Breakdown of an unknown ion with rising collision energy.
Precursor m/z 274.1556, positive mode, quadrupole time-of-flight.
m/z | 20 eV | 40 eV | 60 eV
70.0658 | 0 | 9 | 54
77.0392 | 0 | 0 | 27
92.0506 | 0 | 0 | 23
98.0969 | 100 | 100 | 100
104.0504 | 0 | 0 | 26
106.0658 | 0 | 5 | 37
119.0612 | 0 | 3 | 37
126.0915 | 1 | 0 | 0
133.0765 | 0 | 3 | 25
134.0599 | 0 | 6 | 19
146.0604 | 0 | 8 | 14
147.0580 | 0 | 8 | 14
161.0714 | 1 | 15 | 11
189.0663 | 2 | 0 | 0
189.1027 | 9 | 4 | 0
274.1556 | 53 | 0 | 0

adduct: [M+H]+
formula: C15H19N3O2
smiles: CCN(CC(=O)Nc1ccc2c(c1)CC(=O)N2)C1CC1
name: 2-[cyclopropyl(ethyl)amino]-N-(2-oxo-2,3-dihydro-1H-indol-5-yl)acetamide
